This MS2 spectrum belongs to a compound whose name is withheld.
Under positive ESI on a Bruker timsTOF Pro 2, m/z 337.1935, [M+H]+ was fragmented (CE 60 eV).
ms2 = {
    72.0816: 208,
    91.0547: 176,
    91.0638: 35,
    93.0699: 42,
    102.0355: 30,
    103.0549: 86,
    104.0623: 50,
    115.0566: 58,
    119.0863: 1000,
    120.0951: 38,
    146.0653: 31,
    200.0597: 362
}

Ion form [M+H]+; neutral M computed as 337.1935 - 1.0073 = 336.1862.
Accurate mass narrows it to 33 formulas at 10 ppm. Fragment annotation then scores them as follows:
C11H25FN8OS +1.8 ppm, 98%
C18H28N2O2S -2.8 ppm, 99%
C14H24N8S +5.2 ppm, 97%
C15H29FN2O3S -6.2 ppm, 99%
Candidate C18H28N2O2S preferred (-2.8 ppm, RDBE 6); candidates such as C15H29FN2O3S achieve the same coverage only with more heteroatom kinds.
Can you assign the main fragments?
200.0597 C8H12N2O2S+, loss of C10H17
119.0863 C9H11+, loss of C9H18N2O2S
104.0623 C8H8+, loss of C10H21N2O2S
103.0549 C8H7+, loss of C10H22N2O2S
93.0699 C7H9+, loss of C11H20N2O2S
91.0547 C7H7+, loss of C11H22N2O2S; benzyl/tropylium
72.0816 C4H10N+, loss of C14H19NO2S
Solution: 2-(2,5-dimethylphenyl)-N-[2-methyl-2-(1-oxo-1lambda4-thiomorpholin-4-yl)propyl]acetamide (C18H28N2O2S), SMILES Cc1ccc(C)c(CC(=O)NCC(C)(C)N2CCS(=O)CC2)c1.
